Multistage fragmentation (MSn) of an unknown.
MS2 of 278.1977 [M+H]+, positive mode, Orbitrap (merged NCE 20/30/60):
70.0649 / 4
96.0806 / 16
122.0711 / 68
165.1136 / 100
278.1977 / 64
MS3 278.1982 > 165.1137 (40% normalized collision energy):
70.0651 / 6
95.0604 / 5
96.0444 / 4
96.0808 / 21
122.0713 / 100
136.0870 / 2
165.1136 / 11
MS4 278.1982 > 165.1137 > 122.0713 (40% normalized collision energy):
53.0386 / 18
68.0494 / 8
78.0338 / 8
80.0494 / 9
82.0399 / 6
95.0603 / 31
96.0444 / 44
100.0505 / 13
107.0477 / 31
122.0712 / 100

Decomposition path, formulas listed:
C14H24N5O+ -(C6H11NO)-> C8H13N4+ -(C2H5N)-> C6H8N3+
{"formula": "C14H23N5O", "name": "1-(piperidin-1-yl)-2-[4-(4H-1,2,4-triazol-3-yl)piperidin-1-yl]ethan-1-one", "smiles": "n1cnc(C2CCN(CC(=O)N3CCCCC3)CC2)[nH]1"}
